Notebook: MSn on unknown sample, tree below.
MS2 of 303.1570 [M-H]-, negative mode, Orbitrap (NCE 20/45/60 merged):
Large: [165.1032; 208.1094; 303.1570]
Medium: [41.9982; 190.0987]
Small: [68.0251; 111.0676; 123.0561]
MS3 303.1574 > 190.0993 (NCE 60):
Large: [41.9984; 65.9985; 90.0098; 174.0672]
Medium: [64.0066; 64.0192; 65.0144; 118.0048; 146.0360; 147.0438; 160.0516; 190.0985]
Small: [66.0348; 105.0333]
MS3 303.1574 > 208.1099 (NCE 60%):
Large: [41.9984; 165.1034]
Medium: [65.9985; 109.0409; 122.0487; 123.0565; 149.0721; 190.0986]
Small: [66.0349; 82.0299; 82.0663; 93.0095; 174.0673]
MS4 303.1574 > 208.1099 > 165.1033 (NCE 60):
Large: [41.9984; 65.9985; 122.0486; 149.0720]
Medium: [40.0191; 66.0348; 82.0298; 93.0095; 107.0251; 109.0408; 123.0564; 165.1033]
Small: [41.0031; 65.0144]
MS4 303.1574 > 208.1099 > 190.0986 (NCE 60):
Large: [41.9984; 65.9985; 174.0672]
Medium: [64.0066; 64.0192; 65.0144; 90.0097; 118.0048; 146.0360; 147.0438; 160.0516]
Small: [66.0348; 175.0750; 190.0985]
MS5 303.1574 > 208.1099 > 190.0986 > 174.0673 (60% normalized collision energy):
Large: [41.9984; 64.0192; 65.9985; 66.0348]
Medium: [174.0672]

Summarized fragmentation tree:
C14H19N6O2- -(C4H7N3O)-> C10H12N3O-
C14H19N6O2- -(C4H5N3)-> C10H14N3O2- -(CHNO)-> C9H13N2O-
C14H19N6O2- -(C4H5N3)-> C10H14N3O2- -(H2O)-> C10H12N3O- -(CH4)-> C9H8N3O-
1. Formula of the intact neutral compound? C14H20N6O2
2. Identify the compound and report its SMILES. Cc1nc(C(C)(C)C)[nH]c(=O)c1C(=O)NC(C)c1ncn[nH]1
